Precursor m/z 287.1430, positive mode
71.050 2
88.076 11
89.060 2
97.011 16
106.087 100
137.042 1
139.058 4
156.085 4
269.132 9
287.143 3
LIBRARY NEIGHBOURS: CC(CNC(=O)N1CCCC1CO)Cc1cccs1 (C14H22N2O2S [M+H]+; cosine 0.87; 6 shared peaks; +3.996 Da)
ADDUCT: [M+H]+
CANDIDATE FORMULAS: C13H22N2O3S (+2.1 ppm), C10H21ClF2N4O (-5.1 ppm), C7H23N6O2PS (+5.7 ppm), C13H22F4S (-7.4 ppm); 27 CHNOPSFCl formulas within 10 ppm
FORMULA: C13H22N2O3S
NEUTRAL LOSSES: H2O (water) to 269.132
SMILES: CC(CNC(=O)NC(C)(CO)CO)Cc1cccs1
INSTRUMENT: Bruker timsTOF Pro 2
COLLISION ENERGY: stepped 20/40/60 eV
CCS: 163.9
